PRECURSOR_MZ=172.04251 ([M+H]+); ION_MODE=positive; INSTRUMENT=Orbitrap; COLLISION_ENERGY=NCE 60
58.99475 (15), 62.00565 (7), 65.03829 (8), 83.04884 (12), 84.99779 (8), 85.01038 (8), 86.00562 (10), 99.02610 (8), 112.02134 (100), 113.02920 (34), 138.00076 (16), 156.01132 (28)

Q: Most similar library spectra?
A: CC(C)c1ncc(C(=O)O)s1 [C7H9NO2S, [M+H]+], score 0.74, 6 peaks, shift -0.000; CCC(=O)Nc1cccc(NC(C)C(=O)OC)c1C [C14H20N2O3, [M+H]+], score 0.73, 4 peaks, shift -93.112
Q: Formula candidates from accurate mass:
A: C7H9NO2S (-1.0 ppm), C5H3F2N5 (-2.4 ppm)
Q: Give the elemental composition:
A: C7H9NO2S
Q: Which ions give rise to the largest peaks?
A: 156.01132 C6H6NO2S+; 138.00076 C6H4NOS+; 113.02920 C5H7NS+; 112.02134 C5H6NS+; 86.00562 C3H4NS+; 84.99779 C3H3NS+
Q: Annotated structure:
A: CC(C)c1ncsc1C(=O)O
